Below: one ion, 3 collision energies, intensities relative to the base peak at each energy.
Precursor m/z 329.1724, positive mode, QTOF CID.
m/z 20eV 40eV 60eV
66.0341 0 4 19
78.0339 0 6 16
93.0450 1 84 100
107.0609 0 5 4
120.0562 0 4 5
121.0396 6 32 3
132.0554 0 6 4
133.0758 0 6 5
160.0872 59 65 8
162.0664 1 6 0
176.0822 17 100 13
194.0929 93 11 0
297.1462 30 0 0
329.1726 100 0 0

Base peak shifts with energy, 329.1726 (C16H21N6O2+) first, then 93.0450 (C5H5N2+) at the top of the ramp.
{"adduct": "[M+H]+", "formula": "C16H20N6O2", "smiles": "COC1CC(c2nc(C3CC3)n[nH]2)N(C(=O)c2cnc(C)cn2)C1", "name": "2-[(2S,4R)-2-(3-cyclopropyl-1H-1,2,4-triazol-5-yl)-4-methoxypyrrolidine-1-carbonyl]-5-methylpyrazine"}
